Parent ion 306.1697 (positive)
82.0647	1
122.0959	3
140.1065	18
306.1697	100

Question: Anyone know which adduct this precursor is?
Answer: [M+H]+
Question: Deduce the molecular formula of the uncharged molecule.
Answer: C17H23NO4
Question: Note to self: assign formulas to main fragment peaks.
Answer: 140.1065 C8H14NO+
Question: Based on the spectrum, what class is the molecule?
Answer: Alkaloids and derivatives > Tropane alkaloids
Question: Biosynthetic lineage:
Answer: Alkaloids; Ornithine alkaloids
Question: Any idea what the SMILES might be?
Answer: CN1C2CC(OC(=O)C(CO)c3ccccc3)CC1C(O)C2
Question: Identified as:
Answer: anisodamine
Question: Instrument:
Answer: Orbitrap ID-X
Question: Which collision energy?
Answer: NCE 20
